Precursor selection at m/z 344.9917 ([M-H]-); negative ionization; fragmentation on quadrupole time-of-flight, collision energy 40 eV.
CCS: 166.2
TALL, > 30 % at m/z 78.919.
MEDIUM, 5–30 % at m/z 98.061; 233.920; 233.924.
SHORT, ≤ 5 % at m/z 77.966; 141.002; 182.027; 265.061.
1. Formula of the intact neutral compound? C12H15BrN2O3S
2. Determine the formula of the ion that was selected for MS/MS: C12H14BrN2O3S-
3. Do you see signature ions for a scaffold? 78.919 = bromide
4. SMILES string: O=C(CCNS(=O)(=O)c1ccccc1Br)NC1CC1
5. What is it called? 3-(2-bromobenzenesulfonamido)-N-cyclopropylpropanamide
